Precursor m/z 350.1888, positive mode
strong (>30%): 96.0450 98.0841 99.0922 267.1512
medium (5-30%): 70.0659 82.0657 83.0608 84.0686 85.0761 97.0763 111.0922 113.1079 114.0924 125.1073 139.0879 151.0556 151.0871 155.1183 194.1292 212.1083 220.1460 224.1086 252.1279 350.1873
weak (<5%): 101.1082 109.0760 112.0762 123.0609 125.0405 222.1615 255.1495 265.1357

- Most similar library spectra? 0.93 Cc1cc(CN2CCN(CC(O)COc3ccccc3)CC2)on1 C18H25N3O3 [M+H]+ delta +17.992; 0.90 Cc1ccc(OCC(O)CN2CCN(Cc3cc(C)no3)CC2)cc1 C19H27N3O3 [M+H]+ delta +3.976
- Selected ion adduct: [M+H]+
- Empirical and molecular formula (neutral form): C18H24FN3O3
- Main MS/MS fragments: 267.1512 C14H20FN2O2+, 99.0922 C5H11N2+, 98.0841 C5H10N2+
- Structure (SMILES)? Cc1cc(CN2CCN(CC(O)COc3ccc(F)cc3)CC2)on1
- MS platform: Bruker timsTOF Pro 2
- Energy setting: 40 eV
- Collision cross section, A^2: 181.8
